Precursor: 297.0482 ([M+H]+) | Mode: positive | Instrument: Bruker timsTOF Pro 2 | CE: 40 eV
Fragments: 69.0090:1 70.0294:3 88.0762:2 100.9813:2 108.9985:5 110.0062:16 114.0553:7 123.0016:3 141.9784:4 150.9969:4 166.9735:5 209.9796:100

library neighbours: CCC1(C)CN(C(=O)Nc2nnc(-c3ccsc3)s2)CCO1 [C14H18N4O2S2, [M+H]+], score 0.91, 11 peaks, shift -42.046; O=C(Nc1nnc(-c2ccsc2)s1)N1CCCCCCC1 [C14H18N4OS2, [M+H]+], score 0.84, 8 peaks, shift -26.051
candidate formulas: C8H13N2O8P (-0.1 ppm), C11H12N4O2S2 (+2.6 ppm), C9H11F6O2P (+2.8 ppm), C14H14FO2PS (-9.1 ppm); 70 CHNOPSFCl formulas within 10 ppm
formula: C11H12N4O2S2
neutral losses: C4H9NO (morpholine) to 209.9796
smiles: n1nc(NC(=O)N2CCOCC2)sc1-c1ccsc1
